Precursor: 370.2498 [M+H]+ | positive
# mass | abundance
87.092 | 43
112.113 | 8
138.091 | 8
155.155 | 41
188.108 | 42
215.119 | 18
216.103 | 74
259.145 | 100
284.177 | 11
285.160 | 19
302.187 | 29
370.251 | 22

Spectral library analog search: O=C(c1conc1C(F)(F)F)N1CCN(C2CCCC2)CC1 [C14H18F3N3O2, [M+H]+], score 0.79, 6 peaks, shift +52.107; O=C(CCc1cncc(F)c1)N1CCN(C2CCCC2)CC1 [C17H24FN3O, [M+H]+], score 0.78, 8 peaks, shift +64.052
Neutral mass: 369.2416
What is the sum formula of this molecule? C22H31N3O2
Fragment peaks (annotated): 259.145 C15H19N2O2+, 216.103 C13H14NO2+, 87.092 C4H11N2+
Precursor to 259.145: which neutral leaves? C7H13N
Structure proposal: Cc1cc(C)cc(N2CCC(C(=O)N3CCN(C4CCCC4)CC3)C2=O)c1
Instrument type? Bruker timsTOF Pro 2
Collision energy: 40 eV
CCS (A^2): 188.8
